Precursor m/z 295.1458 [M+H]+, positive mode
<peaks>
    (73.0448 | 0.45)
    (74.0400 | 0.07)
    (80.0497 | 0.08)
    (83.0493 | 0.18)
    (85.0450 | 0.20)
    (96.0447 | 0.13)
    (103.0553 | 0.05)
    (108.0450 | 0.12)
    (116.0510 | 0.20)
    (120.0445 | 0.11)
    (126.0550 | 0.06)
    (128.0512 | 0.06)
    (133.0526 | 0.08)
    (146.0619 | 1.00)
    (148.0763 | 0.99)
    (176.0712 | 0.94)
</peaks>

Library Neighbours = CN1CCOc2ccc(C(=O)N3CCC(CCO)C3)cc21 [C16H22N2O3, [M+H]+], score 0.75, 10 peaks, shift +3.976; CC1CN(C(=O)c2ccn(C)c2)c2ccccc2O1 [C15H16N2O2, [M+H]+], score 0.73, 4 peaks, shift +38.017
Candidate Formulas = C15H19FN2O3 (+1.9 ppm), C10H23ClN6S (-2.8 ppm), C10H20ClFN6O (+4.8 ppm), C8H16F2N8O2 (+7.1 ppm); 25 CHNOPSFCl formulas within 10 ppm
Formula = C15H19FN2O3
Fragments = 148.0763 C9H10NO+, 146.0619 C6H9FNO2+, 120.0445 C7H6NO+, 116.0510 C5H7FNO+, 96.0447 C5H6NO+, 85.0450 C5H6F+, 83.0493 C5H7O+, 73.0448 C4H6F+
Smiles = C1CN(C(=O)c2ccc3c(c2)N(C)CCO3)CC1(F)CO
Instrument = Bruker timsTOF Pro 2
Collision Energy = 40 eV
Ccs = 167.8
